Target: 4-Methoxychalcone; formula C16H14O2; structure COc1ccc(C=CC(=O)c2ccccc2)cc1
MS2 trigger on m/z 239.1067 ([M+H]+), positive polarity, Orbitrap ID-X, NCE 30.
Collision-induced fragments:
strong (>30%): 105.033 161.060 239.107
medium (5-30%): 131.049 133.065 221.096
weak (<5%): 95.049 211.112 103.054 137.060
